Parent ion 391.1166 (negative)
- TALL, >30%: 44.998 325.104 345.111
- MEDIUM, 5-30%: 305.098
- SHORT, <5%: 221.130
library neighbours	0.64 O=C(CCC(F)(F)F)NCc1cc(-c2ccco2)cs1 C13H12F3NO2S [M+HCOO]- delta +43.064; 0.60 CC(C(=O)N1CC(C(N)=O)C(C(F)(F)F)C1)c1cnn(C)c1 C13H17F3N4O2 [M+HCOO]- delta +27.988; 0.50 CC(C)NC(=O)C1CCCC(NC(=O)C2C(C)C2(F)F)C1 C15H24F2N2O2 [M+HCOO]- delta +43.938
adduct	[M+HCOO]-
formula	C12H21F3N2O4S
fragments	345.111 C12H20F3N2O4S-, 325.104 C12H19F2N2O4S-, 305.098 C12H18FN2O4S-
smiles	COC1(CNC(=O)CCC(F)(F)F)CCN(S(C)(=O)=O)CC1
instrument	Orbitrap ID-X
collision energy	NCE 20%
